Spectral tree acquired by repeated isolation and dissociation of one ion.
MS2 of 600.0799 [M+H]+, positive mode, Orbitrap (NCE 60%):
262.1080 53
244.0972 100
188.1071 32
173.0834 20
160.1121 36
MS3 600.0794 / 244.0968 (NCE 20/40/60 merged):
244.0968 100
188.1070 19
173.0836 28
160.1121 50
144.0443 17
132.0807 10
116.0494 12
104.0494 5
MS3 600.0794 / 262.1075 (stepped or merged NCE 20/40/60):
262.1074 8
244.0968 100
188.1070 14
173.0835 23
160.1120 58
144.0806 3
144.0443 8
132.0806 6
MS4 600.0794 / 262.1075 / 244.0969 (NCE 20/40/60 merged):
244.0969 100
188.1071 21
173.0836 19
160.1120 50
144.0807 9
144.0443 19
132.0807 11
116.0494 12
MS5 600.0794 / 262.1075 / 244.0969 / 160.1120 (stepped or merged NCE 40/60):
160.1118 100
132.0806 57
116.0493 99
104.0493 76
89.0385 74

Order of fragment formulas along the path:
C27H27BrN3O6S+, minus C13H13BrN2O3S gives C14H14NO3+
Formula	C27H26BrN3O6S
Smiles	Brc1cccc2c1C=C(C(=O)N1CCN(C(=O)c3cc4ccc(N(CC)CC)cc4oc3=O)CC1)S2(=O)=O
Name	STAT3-IN-3
